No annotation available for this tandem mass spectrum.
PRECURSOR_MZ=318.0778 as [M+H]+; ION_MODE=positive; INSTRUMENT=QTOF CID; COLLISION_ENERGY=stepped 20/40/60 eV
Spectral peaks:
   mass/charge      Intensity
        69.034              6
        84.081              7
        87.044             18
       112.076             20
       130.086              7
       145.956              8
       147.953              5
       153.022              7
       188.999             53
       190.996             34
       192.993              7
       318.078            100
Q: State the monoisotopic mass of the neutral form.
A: 317.0698
Q: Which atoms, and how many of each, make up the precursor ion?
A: C13H18Cl2N3O2+
Q: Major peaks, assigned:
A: 188.999 C7H7Cl2N2+; 112.076 C6H10NO+; 87.044 C4H7O2+
Q: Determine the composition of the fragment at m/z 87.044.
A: C4H7O2+
Q: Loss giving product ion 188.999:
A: C6H11NO2
Q: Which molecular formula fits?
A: C13H17Cl2N3O2
Q: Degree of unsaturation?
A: 6
Q: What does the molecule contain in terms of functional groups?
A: carboxylic acid, tertiary amine, pyridine, piperazine, aryl chloride
Q: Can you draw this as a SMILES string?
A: O=C(O)CCCN1CCN(c2ncc(Cl)cc2Cl)CC1
